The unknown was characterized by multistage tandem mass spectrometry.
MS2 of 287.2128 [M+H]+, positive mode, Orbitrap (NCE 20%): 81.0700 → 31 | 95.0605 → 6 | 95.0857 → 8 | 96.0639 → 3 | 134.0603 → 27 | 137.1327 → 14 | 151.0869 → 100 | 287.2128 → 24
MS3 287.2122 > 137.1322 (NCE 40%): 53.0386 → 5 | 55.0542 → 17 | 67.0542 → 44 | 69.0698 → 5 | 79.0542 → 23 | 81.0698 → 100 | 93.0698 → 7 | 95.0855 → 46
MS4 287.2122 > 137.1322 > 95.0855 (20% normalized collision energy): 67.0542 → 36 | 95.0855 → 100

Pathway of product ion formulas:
C18H27N2O+ -(C8H10N2O)-> C10H17+ -(C3H6)-> C7H11+
So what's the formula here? C18H26N2O. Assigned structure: NC(=O)c1ccc(CNC2CCCCC23CCCC3)cc1.
